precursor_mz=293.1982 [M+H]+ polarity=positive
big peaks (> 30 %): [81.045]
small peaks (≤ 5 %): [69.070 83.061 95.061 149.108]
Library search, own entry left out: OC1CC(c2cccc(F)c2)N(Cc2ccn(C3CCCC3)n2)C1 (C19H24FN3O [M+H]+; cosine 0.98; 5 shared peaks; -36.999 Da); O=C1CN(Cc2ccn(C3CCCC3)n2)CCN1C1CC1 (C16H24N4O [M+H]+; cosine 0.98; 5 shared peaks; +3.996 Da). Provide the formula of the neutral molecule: C15H24N4O2. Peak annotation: 81.045 C4H5N2+, 69.070 C5H9+. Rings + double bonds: 6. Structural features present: amide; tertiary amine; morpholine; pyrazole. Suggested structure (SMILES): CC1OCCN(Cc2ccn(C3CCCC3)n2)C1C(N)=O. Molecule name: (2R,3S)-4-[(1-cyclopentyl-1H-pyrazol-3-yl)methyl]-2-methylmorpholine-3-carboxamide. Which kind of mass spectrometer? Bruker timsTOF Pro 2. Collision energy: 60 eV. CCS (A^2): 168.1.
